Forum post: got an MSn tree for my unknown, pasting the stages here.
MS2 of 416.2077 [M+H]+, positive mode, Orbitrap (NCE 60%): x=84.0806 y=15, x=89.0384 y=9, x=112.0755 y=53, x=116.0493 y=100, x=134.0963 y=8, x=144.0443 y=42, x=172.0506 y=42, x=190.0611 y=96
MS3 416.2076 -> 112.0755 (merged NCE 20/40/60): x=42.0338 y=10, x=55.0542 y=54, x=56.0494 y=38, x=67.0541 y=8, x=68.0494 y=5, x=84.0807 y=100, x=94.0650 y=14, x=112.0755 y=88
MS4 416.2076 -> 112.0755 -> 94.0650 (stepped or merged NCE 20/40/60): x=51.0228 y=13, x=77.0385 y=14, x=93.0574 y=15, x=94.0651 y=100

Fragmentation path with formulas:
C24H26N5O2+ -(C18H16N4O)-> C6H10NO+ -(H2O)-> C6H8N+
Formula	C24H25N5O2
Smiles	CC1Cc2ccccc2N1C(=O)C1CCN(C(=O)c2cc(-c3ccncc3)n[nH]2)CC1
Name	2-METHYL-1-{1-[5-(PYRIDIN-4-YL)-1H-PYRAZOLE-3-CARBONYL]PIPERIDINE-4-CARBONYL}-2,3-DIHYDRO-1H-INDOLE
